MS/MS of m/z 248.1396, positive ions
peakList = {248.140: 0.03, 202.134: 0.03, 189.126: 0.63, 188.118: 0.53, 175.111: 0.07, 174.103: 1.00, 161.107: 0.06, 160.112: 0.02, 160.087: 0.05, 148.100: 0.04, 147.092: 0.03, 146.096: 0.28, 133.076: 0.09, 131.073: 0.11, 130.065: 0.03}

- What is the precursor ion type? [M+H]+
- Formula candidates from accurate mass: C13H17N3O2 (+1.0 ppm), C10H18FN3O3 (-3.6 ppm), C8H18ClN7 (+4.5 ppm)
- Candidate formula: C13H17N3O2
- Which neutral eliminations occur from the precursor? C2H4O2 (acetic acid) to 188.118
- Annotation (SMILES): Cc1nc2c(c(C)nn2C)c(C)c1CCC(=O)O
- Which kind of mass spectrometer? Orbitrap ID-X
- Which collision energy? NCE 60%
